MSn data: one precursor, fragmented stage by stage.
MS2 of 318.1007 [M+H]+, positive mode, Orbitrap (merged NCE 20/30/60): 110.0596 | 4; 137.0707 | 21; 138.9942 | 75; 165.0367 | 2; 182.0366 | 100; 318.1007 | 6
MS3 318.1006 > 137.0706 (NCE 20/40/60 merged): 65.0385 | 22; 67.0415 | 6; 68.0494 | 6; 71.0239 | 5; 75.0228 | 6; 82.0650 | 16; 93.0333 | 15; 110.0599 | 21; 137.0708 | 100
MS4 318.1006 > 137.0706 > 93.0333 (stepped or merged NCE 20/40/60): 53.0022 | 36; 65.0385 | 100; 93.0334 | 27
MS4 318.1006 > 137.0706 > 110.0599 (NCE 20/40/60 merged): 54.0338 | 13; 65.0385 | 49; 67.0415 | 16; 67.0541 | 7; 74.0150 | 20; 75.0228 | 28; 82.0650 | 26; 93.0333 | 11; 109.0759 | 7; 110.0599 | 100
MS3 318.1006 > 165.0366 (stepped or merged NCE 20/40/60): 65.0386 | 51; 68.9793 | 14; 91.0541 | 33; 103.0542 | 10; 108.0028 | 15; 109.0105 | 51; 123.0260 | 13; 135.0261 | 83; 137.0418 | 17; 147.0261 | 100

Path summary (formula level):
C16H17ClN3O2+ -(C9H8ClNO)-> C7H9N2O+ -(CH4N2)-> C6H5O+
C16H17ClN3O2+ -(C9H8ClNO)-> C7H9N2O+ -(CHN)-> C6H8NO+
1. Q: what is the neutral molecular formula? C16H16ClN3O2
2. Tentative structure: O=C(NCCn1cnc(C2CC2)cc1=O)c1ccc(Cl)cc1
